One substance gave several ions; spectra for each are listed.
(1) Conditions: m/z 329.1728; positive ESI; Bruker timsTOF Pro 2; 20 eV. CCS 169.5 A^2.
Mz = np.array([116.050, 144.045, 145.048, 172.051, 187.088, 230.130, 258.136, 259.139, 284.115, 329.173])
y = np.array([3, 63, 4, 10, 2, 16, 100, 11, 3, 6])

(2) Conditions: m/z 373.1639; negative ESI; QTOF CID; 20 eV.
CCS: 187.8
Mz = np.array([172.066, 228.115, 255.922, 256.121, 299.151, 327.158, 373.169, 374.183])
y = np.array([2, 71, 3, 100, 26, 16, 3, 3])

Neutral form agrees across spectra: 328.1655 from 329.1728 as [M+H]+; 328.1657 from 373.1639 as [M+HCOO]-.
Question: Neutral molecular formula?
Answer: C16H20N6O2
Question: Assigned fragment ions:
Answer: from the [M+HCOO]- precursor, 327.158 C16H19N6O2-; 256.121 C13H14N5O-; 228.115 C13H14N3O-
Question: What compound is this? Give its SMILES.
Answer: CCNC(=O)N1CCN(C(=O)c2cccc(-n3ccnn3)c2)CC1
